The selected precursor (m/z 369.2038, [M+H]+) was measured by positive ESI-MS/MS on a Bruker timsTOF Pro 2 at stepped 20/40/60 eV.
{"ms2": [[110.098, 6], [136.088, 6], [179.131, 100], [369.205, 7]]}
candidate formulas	C16H33O7P (+0.4 ppm), C19H24N6O2 (+1.2 ppm), C16H28ClF3N4 (+2.9 ppm), C18H28N2O6 (+4.9 ppm); 54 CHNOPSFCl formulas within 10 ppm
formula	C19H24N6O2
precursor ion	C19H25N6O2+
fragments	179.131 C9H15N4+, 136.088 C7H10N3+, 110.098 C7H12N+
smiles	COc1cc(-c2noc(CN3CCCC(Cn4cncn4)C3)n2)ccc1C
name	1-{[3-(3-methoxy-4-methylphenyl)-1,2,4-oxadiazol-5-yl]methyl}-3-[(1H-1,2,4-triazol-1-yl)methyl]piperidine
